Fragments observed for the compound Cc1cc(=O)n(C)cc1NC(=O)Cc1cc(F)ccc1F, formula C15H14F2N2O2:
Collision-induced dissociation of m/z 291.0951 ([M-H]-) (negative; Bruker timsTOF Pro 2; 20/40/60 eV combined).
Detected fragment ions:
87.024:46[C7H3-] 107.031:321 127.037:999[C7H5F2-] 271.090:212[C15H12FN2O2-] 291.093:25[C15H13F2N2O2-]
Collision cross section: 168.5
